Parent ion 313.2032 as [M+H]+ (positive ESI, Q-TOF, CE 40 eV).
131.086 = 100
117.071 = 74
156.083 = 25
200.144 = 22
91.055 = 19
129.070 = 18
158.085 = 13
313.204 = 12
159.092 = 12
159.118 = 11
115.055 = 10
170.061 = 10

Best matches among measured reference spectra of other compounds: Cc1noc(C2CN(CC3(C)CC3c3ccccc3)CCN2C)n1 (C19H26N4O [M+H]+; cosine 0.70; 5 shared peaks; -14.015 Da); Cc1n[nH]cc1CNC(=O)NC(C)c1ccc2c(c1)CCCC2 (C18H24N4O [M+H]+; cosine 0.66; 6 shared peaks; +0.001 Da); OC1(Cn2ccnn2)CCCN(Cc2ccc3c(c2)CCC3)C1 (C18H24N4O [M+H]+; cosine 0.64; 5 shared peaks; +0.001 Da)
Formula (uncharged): C18H24N4O
Annotate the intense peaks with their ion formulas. 156.083 C11H10N+; 131.086 C10H11+; 117.071 C9H9+
Diagnostic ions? 91.055 = benzyl/tropylium
Which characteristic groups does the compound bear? amide, benzene ring
Structure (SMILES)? CCn1nncc1C(=O)NCC1CCC(C)(C)c2ccccc21
Name: N-[(4,4-dimethyl-1,2,3,4-tetrahydronaphthalen-1-yl)methyl]-1-ethyl-1H-1,2,3-triazole-5-carboxamide
